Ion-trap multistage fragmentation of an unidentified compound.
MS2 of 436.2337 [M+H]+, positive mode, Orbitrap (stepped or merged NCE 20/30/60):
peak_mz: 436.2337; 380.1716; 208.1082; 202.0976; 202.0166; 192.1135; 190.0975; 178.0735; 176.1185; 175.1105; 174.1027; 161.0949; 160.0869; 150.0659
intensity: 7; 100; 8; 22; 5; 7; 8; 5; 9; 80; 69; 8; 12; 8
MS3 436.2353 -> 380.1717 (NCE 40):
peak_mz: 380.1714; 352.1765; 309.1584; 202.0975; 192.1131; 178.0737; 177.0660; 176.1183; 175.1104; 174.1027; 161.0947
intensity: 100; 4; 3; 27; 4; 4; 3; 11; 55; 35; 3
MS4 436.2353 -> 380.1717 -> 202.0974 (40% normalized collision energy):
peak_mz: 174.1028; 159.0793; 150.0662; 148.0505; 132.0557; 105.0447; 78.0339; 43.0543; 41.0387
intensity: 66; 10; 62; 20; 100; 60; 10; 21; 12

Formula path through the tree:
C24H30N5O3+ -(C4H8)-> C20H22N5O3+ -(C9H10N2O2)-> C11H12N3O+
Question: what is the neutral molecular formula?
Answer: C24H29N5O3
Question: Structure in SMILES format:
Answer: Cc1nn(C(C)(C)C)c2nc(C(C)C)cc(C(=O)Nc3ccc4c(c3)OCC(=O)N4C)c12
